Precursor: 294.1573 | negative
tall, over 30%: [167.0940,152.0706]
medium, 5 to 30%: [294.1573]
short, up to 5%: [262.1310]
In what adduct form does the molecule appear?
[M-H]-
What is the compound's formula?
C13H21N5O3
Key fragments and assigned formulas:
262.1310 C12H16N5O2-; 167.0940 C7H11N4O-
Deduced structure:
COc1ncnc(N(C)C)c1NC(=O)NC1(C)CCOC1
Library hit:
1-[4-(dimethylamino)-6-methoxypyrimidin-5-yl]-3-(3-methyloxolan-3-yl)urea
Instrument:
Orbitrap ID-X
Energy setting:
NCE 20%
